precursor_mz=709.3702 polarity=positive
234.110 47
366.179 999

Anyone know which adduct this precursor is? [2M+Na]+
State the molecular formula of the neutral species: C19H25N3O3
What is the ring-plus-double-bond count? 9
Detected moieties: amide; benzene ring
Putative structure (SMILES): CCN(CC1CCOC1)C(=O)CCc1nc(-c2ccc(C)cc2)no1
Instrument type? Bruker timsTOF Pro 2
Which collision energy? 40 eV
CCS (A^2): 256.4
